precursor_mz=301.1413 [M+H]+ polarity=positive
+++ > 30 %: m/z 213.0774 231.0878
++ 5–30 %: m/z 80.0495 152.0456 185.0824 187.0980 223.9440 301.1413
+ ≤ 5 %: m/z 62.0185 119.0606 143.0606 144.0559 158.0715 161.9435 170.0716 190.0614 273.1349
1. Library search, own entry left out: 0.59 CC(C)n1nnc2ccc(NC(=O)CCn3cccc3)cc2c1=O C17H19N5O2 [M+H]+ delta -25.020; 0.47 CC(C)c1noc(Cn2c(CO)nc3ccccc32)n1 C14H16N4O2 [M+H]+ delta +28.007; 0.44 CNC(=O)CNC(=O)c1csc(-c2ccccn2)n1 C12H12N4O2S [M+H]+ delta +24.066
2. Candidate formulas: C11H25O7P (+0.8 ppm), C14H16N6O2 (+1.8 ppm), C11H20ClF3N4 (+3.9 ppm), C13H26ClFO2S (+4.7 ppm), C19H18F2O (+4.8 ppm); 19 CHNOPSFCl formulas within 5 ppm
3. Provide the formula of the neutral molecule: C14H16N6O2
4. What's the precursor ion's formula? C14H17N6O2+
5. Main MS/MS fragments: 80.0495 C5H6N+
6. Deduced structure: CC1=C(C(=O)OC(C)C)C(c2cccnc2)n2nnnc2N1
7. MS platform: Orbitrap ID-X
8. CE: NCE 20%
